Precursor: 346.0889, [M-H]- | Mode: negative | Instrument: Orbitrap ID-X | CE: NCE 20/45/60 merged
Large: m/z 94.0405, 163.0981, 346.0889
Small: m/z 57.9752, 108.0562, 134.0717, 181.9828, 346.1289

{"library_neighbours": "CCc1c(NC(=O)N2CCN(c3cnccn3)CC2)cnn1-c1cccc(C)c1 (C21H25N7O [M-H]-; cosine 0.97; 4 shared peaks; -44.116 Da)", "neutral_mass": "347.0971", "formula": "C16H18ClN5S", "fragments": "181.9828 C8H5ClNS-; 163.0981 C8H11N4-; 94.0405 C4H4N3-", "smiles": "Cc1cc(Cl)ccc1NC(=S)N1CCN(c2ncccn2)CC1"}
